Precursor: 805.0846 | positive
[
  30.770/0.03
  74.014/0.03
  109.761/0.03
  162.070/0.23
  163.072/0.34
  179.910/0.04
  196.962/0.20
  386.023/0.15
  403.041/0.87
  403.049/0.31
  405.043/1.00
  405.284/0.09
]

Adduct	[2M+H]+
Neutral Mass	402.0379
Formula	C19H16BrFN2O2
Precursor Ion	C38H33Br2F2N4O4+
Smiles	O=C(NCCc1c[nH]c2ccc(F)cc12)C1COc2ccc(Br)cc21
Instrument	Bruker timsTOF Pro 2
Collision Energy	20/40/60 eV combined
Ccs	235.7
